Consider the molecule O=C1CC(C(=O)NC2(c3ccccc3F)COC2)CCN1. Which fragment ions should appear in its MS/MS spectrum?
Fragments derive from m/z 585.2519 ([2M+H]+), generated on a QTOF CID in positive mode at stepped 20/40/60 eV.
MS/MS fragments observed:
INTENSE (>30%)	293.1300 [C15H18FN2O3+]
MODERATE (5-30%)	125.0716; 150.0715 [C9H9FN+]; 151.0557 [C9H8FO+]; 168.0822 [C9H11FNO+]
FAINT (<5%)	98.0609 [C5H8NO+]; 123.0608 [C8H8F+]; 126.0557
